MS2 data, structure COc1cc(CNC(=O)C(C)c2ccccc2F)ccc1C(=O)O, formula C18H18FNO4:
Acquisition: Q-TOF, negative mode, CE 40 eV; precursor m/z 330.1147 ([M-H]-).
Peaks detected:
DOMINANT (over 30%): 130.0652 [C9H8N-] 145.0539 158.0620 | INTERMEDIATE (5 to 30%): 123.0607 [C8H8F-] 144.0449 [C9H6NO-] 250.0888 | MINOR (up to 5%): 106.0418 [C7H6O-] 250.0807
